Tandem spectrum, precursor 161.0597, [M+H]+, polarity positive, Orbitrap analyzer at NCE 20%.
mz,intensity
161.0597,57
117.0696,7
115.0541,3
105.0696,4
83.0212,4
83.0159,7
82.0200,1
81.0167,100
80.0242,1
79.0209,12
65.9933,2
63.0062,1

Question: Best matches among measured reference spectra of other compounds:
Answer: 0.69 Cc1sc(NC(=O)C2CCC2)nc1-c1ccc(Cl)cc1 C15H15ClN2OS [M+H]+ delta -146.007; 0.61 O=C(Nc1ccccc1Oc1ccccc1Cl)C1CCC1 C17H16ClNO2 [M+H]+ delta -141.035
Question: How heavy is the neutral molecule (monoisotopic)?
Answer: 160.0524
Question: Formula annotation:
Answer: C10H8O2
Question: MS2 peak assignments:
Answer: 117.0696 C9H9+; 115.0541 C9H7+
Question: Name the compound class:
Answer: Coumarins and derivatives
Question: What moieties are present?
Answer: benzene ring
Question: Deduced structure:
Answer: Cc1ccc2oc(=O)ccc2c1
Question: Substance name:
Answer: 6-Methylcoumarin
